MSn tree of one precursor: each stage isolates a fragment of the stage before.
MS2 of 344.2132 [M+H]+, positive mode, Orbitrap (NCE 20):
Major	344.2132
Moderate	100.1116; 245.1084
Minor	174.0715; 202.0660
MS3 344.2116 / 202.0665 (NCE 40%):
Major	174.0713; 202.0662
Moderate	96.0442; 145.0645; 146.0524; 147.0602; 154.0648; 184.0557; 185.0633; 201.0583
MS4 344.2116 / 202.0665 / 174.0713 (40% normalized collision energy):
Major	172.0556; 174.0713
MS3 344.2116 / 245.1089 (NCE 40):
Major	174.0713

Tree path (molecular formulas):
C20H27FN3O+, minus C8H18N2 gives C12H9FNO+, minus CO gives C11H9FN+
C20H27FN3O+, minus C6H13N gives C14H14FN2O+
Question: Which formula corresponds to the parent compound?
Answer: C20H26FN3O
Question: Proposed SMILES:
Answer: CC1CCCCN1CCNC(=O)Cc1cccn1-c1ccc(F)cc1
Question: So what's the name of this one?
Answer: 2-[1-(4-FLUOROPHENYL)-1H-PYRROL-2-YL]-N-[2-(2-METHYLPIPERIDIN-1-YL)ETHYL]ACETAMIDE
